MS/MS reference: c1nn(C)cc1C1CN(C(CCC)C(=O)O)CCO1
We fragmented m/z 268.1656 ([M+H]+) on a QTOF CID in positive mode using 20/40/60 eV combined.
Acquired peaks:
#MZ;rel. int.;ion
80.050;6;C5H6N+
95.061;10;C5H7N2+
107.062;20;C6H7N2+
109.077;18;C6H9N2+
116.108;6;C6H14NO+
119.062;4;C7H7N2+
120.056;4;C6H6N3+
121.066;5;C8H9O+
136.088;66;C7H10N3+
144.103;9;C7H14NO2+
167.106;100;
222.161;5;C12H20N3O+
268.167;55;C13H22N3O3+
